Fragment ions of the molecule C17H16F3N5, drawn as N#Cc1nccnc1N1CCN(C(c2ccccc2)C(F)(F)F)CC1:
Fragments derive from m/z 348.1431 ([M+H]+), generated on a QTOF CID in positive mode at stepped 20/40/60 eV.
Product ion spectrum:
Abundant, >30%: [109.045, 159.043, 348.144]
Less abundant, 5-30%: [147.067, 188.094]
Collision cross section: 175.9
